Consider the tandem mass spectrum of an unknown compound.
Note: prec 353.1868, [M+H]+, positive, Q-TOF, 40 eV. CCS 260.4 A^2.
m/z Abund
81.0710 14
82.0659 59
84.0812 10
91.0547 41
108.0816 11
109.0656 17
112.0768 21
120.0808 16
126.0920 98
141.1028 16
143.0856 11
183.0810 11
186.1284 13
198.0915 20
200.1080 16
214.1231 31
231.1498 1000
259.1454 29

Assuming [M+H]+, what neutral mass results? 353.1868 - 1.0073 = 352.1795 Da.
Of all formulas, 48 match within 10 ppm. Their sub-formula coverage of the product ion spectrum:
C14H24N8OS +0.4 ppm, 100%
C21H24N2O3 +2.4 ppm, 100%
C15H25N6O2P +5.3 ppm, 100%
C14H21FN8O2 +6.7 ppm, 100%
Parsimony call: C21H24N2O3 (+2.4 ppm, RDBE 11) beats C14H24N8OS, which covers the fragments equally but needs more heteroatom kinds.
Diagnostic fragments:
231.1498 C14H19N2O+, loss of C7H6O2
214.1231 C14H16NO+, loss of C7H9NO2
126.0920 C7H12NO+, loss of C14H13NO2
91.0547 C7H7+, loss of C14H18N2O3; benzyl/tropylium
82.0659 C5H8N+, loss of C16H17NO3
Fragments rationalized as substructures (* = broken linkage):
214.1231 *CC1CCN(C(=O)C(*)c2ccccc2)CC1
91.0547 *C(*)c1ccccc1
82.0659 *C1CCN(*)CC1
Result: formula C21H24N2O3, SMILES NC(=O)CC1CCN(C(=O)C(Oc2ccccc2)c2ccccc2)CC1
